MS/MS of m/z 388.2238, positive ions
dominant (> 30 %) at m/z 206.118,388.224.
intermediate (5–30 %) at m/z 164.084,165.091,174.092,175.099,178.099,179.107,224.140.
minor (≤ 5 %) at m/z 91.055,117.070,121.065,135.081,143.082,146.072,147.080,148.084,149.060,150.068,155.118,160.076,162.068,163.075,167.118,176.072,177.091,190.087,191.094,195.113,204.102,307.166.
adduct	[M+H]+
neutral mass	387.2158
formula	C21H29N3O4
precursor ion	C21H30N3O4+
smiles	COc1cc2c(cc1OC)CN(CC(=O)N1CC(NC(=O)C3CCC3)C1)CC2
instrument	Bruker timsTOF Pro 2
collision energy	20/40/60 eV combined
ccs	197.1
